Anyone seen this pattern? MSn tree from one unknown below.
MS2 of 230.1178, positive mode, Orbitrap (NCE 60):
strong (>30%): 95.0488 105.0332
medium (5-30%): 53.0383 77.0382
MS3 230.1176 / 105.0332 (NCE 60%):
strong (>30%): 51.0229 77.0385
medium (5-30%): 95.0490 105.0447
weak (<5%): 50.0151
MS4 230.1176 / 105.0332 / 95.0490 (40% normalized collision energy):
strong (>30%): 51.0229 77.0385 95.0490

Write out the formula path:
C14H16NO2+, minus C7H11NO gives C7H5O+
Ion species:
[M+H-H2O]+
Deduce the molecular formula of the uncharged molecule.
C14H17NO3
Please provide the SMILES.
CC1(C(=O)O)CCCN(C(=O)c2ccccc2)C1
